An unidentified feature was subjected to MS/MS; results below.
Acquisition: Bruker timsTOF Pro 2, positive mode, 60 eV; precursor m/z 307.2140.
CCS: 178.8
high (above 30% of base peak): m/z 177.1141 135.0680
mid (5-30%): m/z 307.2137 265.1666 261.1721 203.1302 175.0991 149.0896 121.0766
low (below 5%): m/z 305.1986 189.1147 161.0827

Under [M+H]+, neutral M equals 307.2140 - 1.0073 = 306.2067 Da.
For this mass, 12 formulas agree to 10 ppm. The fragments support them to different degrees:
C14H31N2O3P -1.7 ppm, 38%
C15H31ClN2O2 -2.2 ppm, 38%
C16H26N4O2 +3.7 ppm, 95%
C15H30O6 +8.1 ppm, 69%
The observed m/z 135.0680 matches C6H7N4+, which is contained in C16H26N4O2 and absent from C15H30O6.
The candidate C16H26N4O2 wins on explained fragment intensity; error +3.7 ppm, RDBE 6.
MS2 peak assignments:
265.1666 C13H21N4O2+, loss of C3H6
203.1302 C11H15N4+, loss of C5H12O2
177.1141 C9H13N4+, loss of C7H14O2
175.0991 C9H11N4+, loss of C7H16O2
135.0680 C6H7N4+, loss of C10H20O2
Which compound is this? 6-(methoxymethyl)-2,2-dimethyl-4-[6-(pyrrolidin-1-yl)pyrimidin-4-yl]morpholine, C16H26N4O2, SMILES COCC1CN(c2cc(N3CCCC3)ncn2)CC(C)(C)O1.
